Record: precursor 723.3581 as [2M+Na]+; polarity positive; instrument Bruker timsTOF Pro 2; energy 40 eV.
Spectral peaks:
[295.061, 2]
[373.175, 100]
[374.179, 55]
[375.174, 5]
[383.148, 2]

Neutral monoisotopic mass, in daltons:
350.1842
Formula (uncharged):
C18H26N2O5
